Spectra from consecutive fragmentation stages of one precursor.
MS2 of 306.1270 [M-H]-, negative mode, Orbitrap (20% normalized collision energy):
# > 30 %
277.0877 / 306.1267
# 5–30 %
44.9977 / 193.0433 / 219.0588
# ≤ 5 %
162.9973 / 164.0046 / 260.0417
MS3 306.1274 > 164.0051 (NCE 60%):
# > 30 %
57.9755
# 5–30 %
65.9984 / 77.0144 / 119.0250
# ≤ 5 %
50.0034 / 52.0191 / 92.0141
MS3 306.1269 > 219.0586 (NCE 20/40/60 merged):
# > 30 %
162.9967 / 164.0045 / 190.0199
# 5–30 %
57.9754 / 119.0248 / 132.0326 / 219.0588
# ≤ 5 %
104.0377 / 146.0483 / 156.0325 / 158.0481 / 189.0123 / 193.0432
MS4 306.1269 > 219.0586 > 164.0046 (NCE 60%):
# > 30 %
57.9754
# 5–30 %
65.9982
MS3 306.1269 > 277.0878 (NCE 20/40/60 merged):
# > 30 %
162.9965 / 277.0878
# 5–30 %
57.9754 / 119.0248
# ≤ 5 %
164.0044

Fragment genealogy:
C15H20N3O2S- -(C8H16NO)-> C7H4N2OS-
C15H20N3O2S- -(C4H9NO)-> C11H11N2OS- -(C4H7)-> C7H4N2OS-
C15H20N3O2S- -(C2H5)-> C13H15N3O2S-
- Formula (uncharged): C15H21N3O2S
- Based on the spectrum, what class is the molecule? Organoheterocyclic compounds > Benzimidazoles
- Give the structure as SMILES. CCOc1ccc2nc(SCCN3CCOCC3)[nH]c2c1
- Compound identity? Fabomotizole
